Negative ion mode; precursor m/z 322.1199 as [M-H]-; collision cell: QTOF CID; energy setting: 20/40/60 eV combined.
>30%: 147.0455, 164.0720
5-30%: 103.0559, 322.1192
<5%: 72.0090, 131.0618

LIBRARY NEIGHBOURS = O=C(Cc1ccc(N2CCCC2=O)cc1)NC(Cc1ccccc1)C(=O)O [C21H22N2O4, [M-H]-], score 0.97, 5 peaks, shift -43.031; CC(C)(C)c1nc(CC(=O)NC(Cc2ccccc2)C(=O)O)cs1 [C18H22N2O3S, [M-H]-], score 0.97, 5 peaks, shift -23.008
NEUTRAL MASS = 323.1270
FORMULA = C18H17N3O3
FRAGMENTS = 164.0720 C9H10NO2-; 147.0455 C9H7O2-; 103.0559 C8H7-
GROUPS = carboxylic acid; amide; benzene ring; pyridine; imidazole
SMILES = O=C(Cc1cn2ccccc2n1)NC(Cc1ccccc1)C(=O)O
